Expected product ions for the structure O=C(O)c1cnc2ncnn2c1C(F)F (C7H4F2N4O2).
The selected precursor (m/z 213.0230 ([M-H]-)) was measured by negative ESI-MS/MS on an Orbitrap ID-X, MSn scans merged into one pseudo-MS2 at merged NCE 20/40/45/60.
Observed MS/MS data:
50.0034; 24%
62.0034; 48%
64.0065; 10%
65.0031; 8%
65.0143; 26%
65.9984; 11%
66.0096; 49%
89.9984; 79%
92.0253; 15%
93.0205; 23%
95.0050; 14%
102.0096; 9%
106.0284; 29%
117.0205; 15%
134.0232; 10%
137.0154; 48%
137.0267; 32%
149.0266; 65%
165.0215; 6%
213.0225; 100%
